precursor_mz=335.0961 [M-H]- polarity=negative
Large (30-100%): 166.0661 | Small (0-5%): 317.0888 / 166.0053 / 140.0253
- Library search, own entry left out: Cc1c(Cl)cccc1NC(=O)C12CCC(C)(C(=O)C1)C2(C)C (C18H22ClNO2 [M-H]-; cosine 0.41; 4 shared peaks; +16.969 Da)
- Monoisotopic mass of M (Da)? 336.1029
- Possible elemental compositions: C20H17ClN2O (+1.3 ppm), C11H21N4O4PS (+3.8 ppm), C9H21FN2O8S (+9.3 ppm); 83 CHNOPSFCl formulas within 10 ppm
- Composition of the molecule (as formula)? C20H17ClN2O
- Proposed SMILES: Cc1cc(Cl)ccc1NC(=O)c1cccc(-c2ccccn2)c1C
- Putative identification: N-(4-chloro-2-methylphenyl)-2-methyl-3-(pyridin-2-yl)benzamide
- Instrument: Bruker timsTOF Pro 2
- Energy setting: 60 eV
- Collision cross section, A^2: 187.3
